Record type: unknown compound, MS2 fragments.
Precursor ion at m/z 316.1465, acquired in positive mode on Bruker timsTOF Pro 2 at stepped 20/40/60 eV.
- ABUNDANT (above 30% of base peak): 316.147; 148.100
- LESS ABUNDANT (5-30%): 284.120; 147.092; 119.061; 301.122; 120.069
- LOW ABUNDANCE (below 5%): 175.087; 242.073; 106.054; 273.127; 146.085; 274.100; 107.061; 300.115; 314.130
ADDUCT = [M+H]+
FORMULA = C17H18FN3O2
SMILES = COc1cc(F)ccc1NC(=O)c1ccc(N2CCCC2)nc1
